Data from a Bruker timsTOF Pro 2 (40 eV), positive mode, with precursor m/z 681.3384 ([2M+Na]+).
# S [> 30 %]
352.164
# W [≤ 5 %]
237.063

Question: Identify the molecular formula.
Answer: C18H23N3O3
Question: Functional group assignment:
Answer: urea, benzene ring, morpholine
Question: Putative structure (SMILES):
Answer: Cc1ccc(-c2nc(CNC(=O)N3CC(C)OC(C)C3)co2)cc1
